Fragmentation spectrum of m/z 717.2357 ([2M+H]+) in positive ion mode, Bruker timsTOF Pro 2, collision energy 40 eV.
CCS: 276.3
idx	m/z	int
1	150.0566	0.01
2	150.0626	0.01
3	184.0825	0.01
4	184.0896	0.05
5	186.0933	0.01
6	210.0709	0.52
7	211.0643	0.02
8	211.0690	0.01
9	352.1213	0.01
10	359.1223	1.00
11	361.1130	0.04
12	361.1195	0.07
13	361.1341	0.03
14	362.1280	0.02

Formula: C14H22N4O3S2
Groups: sulfone; urea
Smiles: C1CCCCC1c1nnc(NC(=O)NC2CCS(=O)(=O)CC2)s1
